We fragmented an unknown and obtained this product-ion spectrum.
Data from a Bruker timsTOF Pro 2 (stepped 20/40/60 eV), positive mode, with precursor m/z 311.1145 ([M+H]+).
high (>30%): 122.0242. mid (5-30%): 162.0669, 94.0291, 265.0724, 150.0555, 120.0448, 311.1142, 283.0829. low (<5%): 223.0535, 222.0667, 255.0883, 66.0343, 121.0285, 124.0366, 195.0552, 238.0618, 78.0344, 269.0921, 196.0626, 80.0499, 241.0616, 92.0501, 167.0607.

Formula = C16H14N4O3
Smiles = CCOc1ncccc1C(=O)Nc1ccc(-c2nnco2)cc1
